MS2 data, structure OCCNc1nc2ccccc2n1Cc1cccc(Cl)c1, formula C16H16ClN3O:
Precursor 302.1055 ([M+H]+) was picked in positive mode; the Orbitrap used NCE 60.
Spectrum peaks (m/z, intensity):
125.0148 : 1000 "C7H6Cl+"; 133.0630 : 999 "C7H7N3+"; 119.0600 : 247 "C7H7N2+"; 147.0787 : 177 "C8H9N3+"; 146.0709 : 157 "C8H8N3+"; 89.0382 : 64 "C7H5+"; 118.0522 : 56 "C7H6N2+"
